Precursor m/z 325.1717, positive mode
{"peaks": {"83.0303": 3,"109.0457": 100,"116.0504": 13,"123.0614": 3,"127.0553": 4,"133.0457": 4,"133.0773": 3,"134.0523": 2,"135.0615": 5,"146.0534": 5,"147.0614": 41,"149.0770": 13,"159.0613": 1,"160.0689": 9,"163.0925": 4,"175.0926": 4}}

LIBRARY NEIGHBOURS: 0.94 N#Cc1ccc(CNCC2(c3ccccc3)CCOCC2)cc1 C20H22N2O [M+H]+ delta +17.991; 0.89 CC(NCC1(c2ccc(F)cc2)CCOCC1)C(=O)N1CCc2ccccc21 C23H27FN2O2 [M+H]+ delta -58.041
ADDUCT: [M+H]+
NEUTRAL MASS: 324.1638
CANDIDATE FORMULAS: C20H21FN2O (+1.9 ppm), C10H19F3N8O (+3.2 ppm), C20H24N2S (-4.9 ppm), C14H23F3N2O3 (-5.1 ppm), C17H25FN2OS (-8.4 ppm); 31 CHNOPSFCl formulas within 10 ppm
FORMULA: C20H21FN2O
SMILES: N#Cc1ccc(CNCC2(c3ccc(F)cc3)CCOCC2)cc1
INSTRUMENT: Bruker timsTOF Pro 2
COLLISION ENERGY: 40 eV
CCS: 183.6
